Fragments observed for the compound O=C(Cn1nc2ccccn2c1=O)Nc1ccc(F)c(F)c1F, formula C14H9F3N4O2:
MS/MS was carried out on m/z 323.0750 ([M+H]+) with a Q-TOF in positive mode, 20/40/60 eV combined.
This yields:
Big peaks (above 30% of base peak) at m/z 78.034,148.051 [C7H6N3O+].
Mid-size peaks (5-30%) at m/z 92.037,120.032,323.075 [C14H10F3N4O2+].
Small peaks (below 5%) at m/z 105.045,176.046 [C8H6N3O2+].
